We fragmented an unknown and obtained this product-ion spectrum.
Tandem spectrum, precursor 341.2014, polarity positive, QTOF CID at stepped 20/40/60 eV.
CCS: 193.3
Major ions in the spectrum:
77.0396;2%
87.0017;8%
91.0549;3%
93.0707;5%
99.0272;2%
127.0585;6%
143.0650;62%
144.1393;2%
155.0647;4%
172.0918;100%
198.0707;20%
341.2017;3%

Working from [M+H]+: M = 341.2014 - 1.0073 = 340.1941 Da.
The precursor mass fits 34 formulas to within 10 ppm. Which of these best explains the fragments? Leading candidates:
C16H28N4O2S +2.4 ppm, 100%
C11H29ClN8S +4.9 ppm, 94%
C18H29ClN2O2 +7.0 ppm, 96%
C16H28N4O2S accounts for the largest share of fragment intensity and is selected (+2.4 ppm, RDBE 5).
Sub-formulas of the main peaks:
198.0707 C8H12N3OS+, loss of C8H17NO
172.0918 C7H14N3S+, loss of C9H15NO2
143.0650 C6H11N2S+, loss of C10H18N2O2
93.0707 C7H9+, loss of C9H20N4O2S
87.0017 C2H3N2S+, loss of C14H26N2O2
This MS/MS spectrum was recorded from CC1CC(CNC(=O)NCc2nnc(C(C)(C)C)s2)CC(C)O1, which has the formula C16H28N4O2S.
